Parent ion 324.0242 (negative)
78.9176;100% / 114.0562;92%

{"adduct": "[M-H]-", "neutral_mass": "325.0314", "formula": "C14H16BrNO3", "smiles": "O=C(O)C1CCCN1C(=O)CCc1ccc(Br)cc1", "name": "(2R)-1-[3-(4-bromophenyl)propanoyl]pyrrolidine-2-carboxylic acid", "instrument": "Bruker timsTOF Pro 2", "collision_energy": "60 eV", "ccs": "169.2"}
